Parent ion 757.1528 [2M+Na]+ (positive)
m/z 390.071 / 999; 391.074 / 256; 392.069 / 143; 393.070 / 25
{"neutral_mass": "367.0813", "formula": "C19H17N3OS2", "fragments": "390.071 C19H17N3NaOS2+", "instrument": "Bruker timsTOF Pro 2", "collision_energy": "stepped 20/40/60 eV", "ccs": "267.5"}
